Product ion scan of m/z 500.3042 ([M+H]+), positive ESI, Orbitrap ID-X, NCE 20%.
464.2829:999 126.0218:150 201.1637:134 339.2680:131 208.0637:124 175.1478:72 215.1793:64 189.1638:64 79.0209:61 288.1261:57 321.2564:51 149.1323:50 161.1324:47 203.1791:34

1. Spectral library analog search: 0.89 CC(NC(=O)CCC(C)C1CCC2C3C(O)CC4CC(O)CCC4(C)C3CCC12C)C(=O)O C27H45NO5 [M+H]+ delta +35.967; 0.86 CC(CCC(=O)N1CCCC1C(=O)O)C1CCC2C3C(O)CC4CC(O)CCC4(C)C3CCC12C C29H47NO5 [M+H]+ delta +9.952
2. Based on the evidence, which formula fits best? C26H45NO6S
3. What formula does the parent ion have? C26H46NO6S+
4. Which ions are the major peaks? 464.2829 C26H42NO4S+; 339.2680 C24H35O+; 208.0637 C7H14NO4S+; 201.1637 C15H21+; 126.0218 C2H8NO3S+
5. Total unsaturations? 5
6. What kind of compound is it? Bile acids, alcohols and derivatives
7. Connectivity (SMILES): CC(CCC(=O)NCCS(=O)(=O)O)C1CCC2C3C(O)CC4CC(O)CCC4(C)C3CCC12C
8. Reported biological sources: Homo sapiens
